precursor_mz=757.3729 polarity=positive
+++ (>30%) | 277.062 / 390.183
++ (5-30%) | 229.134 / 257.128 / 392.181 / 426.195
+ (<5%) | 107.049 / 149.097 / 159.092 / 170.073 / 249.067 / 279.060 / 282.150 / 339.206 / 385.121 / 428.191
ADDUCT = [2M+Na]+
NEUTRAL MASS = 367.1930
FORMULA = C18H29N3O3S
GROUPS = amide, sulfonamide, benzene ring
SMILES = N(CC(=O)Nc1c(C)cc(C)cc1C)S(=O)(=O)N(C)C1CCCCC1
NAME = 2-{[cyclohexyl(methyl)sulfamoyl]amino}-N-(2,4,6-trimethylphenyl)acetamide
INSTRUMENT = Bruker timsTOF Pro 2
COLLISION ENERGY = stepped 20/40/60 eV
CCS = 275.7
